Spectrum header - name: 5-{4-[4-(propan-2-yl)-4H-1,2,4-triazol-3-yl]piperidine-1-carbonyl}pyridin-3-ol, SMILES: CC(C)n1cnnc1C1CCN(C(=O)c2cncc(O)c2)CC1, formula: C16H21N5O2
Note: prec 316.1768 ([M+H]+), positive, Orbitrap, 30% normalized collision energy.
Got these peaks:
MZ:
274.1301, 98.0962, 122.0235, 316.1768, 151.0976, 153.1134, 69.0334, 166.1228
Height:
1000, 768, 533, 179, 119, 114, 91, 80
label:
C13H16N5O2+, -, C6H4NO2+, C16H22N5O2+, C7H11N4+, C7H13N4+, C4H5O+, -
